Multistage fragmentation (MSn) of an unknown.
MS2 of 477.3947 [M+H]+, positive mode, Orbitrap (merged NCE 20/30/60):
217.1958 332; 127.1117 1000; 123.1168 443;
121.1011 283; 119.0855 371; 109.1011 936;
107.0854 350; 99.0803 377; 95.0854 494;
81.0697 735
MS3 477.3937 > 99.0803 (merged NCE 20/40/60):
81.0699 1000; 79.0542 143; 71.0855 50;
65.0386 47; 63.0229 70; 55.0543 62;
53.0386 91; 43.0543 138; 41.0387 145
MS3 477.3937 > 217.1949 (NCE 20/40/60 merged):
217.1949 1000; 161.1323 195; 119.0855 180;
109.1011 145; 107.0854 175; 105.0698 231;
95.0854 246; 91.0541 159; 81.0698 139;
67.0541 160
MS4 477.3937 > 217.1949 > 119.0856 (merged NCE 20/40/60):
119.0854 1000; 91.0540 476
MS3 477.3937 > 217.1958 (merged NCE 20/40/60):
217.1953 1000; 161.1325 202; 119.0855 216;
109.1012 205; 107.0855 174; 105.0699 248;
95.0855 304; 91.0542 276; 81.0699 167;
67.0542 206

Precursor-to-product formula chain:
C30H53O4+ -(C24H42O3)-> C6H11O+
C30H53O4+ -(C14H28O4)-> C16H25+ -(C7H14)-> C9H11+
Formula: C30H52O4
Np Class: Terpenoids > Triterpenoids
Smiles: CC1(C)CCCC(C)(C2CCC3(C)C2C(O)CC2C4(C)CCC(O)C(C)(C)C4C(O)CC23C)O1
Name: Panaxatriol
